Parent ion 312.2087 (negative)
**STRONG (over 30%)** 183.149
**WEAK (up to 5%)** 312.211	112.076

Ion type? [M-H]-
Which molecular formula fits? C19H27N3O
Proper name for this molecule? 3-(1H-indol-3-yl)-N-(1-propylpiperidin-4-yl)propanamide
What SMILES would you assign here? c12ccccc1c(CCC(=O)NC1CCN(CCC)CC1)c[nH]2
Instrument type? Bruker timsTOF Pro 2
Collision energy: 40 eV
CCS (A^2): 175.1
